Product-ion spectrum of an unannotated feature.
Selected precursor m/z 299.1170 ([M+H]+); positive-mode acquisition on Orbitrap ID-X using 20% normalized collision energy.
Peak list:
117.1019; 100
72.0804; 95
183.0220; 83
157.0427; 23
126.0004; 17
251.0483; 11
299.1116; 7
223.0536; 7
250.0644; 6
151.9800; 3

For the [M+H]+ case the neutral comes to 299.1170 - 1.0073 = 298.1097 Da.
My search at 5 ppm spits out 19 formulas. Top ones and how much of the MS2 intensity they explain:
C12H18N4O3S -0.8 ppm, 100%
C10H20FN2O5P +1.1 ppm, 94%
C7H19ClN8OS +2.1 ppm, 93%
Only C12H18N4O3S explains m/z 126.0004, assigning it to C5H4NOS+; C10H20FN2O5P does not.
In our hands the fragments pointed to C12H18N4O3S: -0.8 ppm, RDBE 6.
Assigned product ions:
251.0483 C11H11N2O3S+, loss of CH8N2
250.0644 C11H12N3O2S+, loss of CH7NO
223.0536 C10H11N2O2S+, loss of C2H8N2O
183.0220 C7H7N2O2S+, loss of C5H12N2O
157.0427 C6H9N2OS+, loss of C6H10N2O2
151.9800 C6H2NO2S+, loss of C6H17N3O
126.0004 C5H4NOS+, loss of C7H15N3O2
117.1019 C5H13N2O+, loss of C7H6N2O2S
72.0804 C4H10N+, loss of C8H9N3O3S; valine immonium
Answer: C12H18N4O3S, CNC(=O)c1ccsc1NC(=O)NC(C(N)=O)C(C)C
